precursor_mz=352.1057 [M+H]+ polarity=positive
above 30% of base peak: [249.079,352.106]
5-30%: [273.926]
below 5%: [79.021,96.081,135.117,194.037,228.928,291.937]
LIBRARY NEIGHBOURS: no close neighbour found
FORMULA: C16H18ClN3O4
FRAGMENTS: 249.079 C13H14ClN2O+
GROUPS: carboxylic acid; amide; tertiary amine; benzene ring; piperidine; aryl chloride
SMILES: O=C(O)CNC(=O)CN1CCC(c2nc3cc(Cl)ccc3o2)CC1
INSTRUMENT: Orbitrap ID-X
COLLISION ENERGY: NCE 20
